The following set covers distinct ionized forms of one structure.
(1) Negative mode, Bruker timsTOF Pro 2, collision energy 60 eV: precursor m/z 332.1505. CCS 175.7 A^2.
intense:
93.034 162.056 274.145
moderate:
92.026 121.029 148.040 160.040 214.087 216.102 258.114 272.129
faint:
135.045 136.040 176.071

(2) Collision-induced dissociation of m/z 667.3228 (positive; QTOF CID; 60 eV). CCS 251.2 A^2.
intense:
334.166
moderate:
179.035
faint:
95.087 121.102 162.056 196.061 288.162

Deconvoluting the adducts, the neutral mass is 333.1578 from 332.1505 as [M-H]-; 333.1578 from 667.3228 as [2M+H]+.
Formula: C18H23NO5
Fragments: from the [2M+H]+ precursor, 334.166 C18H24NO5+, 179.035 C9H7O4+
Smiles: CC1N(C(=O)c2cccc(OCC(=O)O)c2)CCC12CCOCC2
